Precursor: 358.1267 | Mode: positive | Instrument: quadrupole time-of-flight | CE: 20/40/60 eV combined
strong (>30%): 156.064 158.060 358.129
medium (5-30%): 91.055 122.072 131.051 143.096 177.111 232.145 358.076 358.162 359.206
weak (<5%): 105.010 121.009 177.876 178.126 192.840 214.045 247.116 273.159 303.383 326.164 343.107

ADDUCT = [M+Na]+
FORMULA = C17H21NO6
PRECURSOR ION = C17H21NNaO6+
FRAGMENTS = 156.064 C5H11NNaO3+, 143.096 C7H13NO2+, 131.051 C9H7O+, 122.072 C8H10O+, 91.055 C7H7+
SMILES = C1(c2ccc3c(c2)OCCO3)CC1C(=O)N(CCOC)CC(=O)O
NAME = 2-{1-[2-(2,3-dihydro-1,4-benzodioxin-6-yl)cyclopropyl]-N-(2-methoxyethyl)formamido}acetic acid
